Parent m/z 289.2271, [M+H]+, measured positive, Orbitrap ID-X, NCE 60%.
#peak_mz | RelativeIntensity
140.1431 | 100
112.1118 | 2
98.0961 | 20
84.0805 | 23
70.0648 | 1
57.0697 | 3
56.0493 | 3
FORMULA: C18H28N2O
NAME: Levobupivacaine
SMILES: CCCCN1CCCCC1C(=O)Nc1c(C)cccc1C
